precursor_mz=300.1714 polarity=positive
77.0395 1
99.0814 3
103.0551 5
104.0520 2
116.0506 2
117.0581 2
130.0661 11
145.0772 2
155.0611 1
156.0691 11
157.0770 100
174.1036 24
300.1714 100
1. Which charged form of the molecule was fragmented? [M+H]+
2. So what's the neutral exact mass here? 299.1634
3. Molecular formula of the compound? C17H21N3O2
4. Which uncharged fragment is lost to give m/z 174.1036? C7H10O2
5. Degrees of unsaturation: 9
6. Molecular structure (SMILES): O=C(NCc1nccn1-c1ccccc1)C1CCCOC1C
7. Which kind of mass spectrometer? Bruker timsTOF Pro 2
8. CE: 20/40/60 eV combined
9. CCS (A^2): 170.8
